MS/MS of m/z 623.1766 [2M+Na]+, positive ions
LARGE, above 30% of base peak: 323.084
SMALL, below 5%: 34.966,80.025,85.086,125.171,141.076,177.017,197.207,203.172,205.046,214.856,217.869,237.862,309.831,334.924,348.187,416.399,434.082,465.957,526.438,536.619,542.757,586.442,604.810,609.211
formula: C16H16N2O2S
rdbe: 10
smiles: CNC(=O)c1ccsc1NC(=O)c1ccc2c(c1)CCC2
name: 2-(2,3-dihydro-1H-indene-5-amido)-N-methylthiophene-3-carboxamide
instrument: Bruker timsTOF Pro 2
collision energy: 40 eV
ccs: 291.2
